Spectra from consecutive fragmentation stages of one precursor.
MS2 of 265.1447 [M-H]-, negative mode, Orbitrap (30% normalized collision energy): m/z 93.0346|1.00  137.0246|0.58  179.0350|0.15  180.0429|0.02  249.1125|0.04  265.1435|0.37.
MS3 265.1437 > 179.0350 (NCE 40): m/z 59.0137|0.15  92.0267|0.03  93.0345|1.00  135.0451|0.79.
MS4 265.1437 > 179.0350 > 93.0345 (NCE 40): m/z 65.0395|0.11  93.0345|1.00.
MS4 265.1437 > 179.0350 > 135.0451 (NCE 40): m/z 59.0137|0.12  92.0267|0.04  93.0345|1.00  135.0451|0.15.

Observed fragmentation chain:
C15H21O4- -(C6H14)-> C9H7O4- -(C3H2O3)-> C6H5O-
C15H21O4- -(C6H14)-> C9H7O4- -(CO2)-> C8H7O2-
Formula: C15H22O4
Class: Lipids and lipid-like molecules > Prenol lipids > Sesquiterpenoids
Smiles: CC(C)CCCC(C)(O)c1ccc(C(=O)O)cc1O
Name: S-Sydonic acid
